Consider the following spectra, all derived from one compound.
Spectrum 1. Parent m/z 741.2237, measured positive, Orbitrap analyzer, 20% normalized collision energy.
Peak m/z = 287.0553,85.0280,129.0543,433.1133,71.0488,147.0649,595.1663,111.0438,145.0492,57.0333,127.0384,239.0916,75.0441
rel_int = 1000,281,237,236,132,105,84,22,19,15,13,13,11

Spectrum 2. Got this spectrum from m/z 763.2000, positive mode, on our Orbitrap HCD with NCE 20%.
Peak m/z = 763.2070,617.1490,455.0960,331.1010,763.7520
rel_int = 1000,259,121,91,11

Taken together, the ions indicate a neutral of 740.2164 from 741.2237 as [M+H]+, 740.2108 from 763.2000 as [M+Na]+.
{"formula": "C33H40O19", "fragments": "from the [M+Na]+ precursor, 617.1490 C29H29O15+, 455.0960 C21H20NaO10+, 331.1010 C12H20NaO9+", "np_class": "Shikimates and Phenylpropanoids > Flavonoids", "name": "Grosvenorine", "smiles": "CC1OC(Oc2c(-c3ccc(O)cc3)oc3cc(OC4OC(C)C(O)C(O)C4OC4OC(CO)C(O)C(O)C4O)cc(O)c3c2=O)C(O)C(O)C1O", "main_family": "Crassulaceae"}
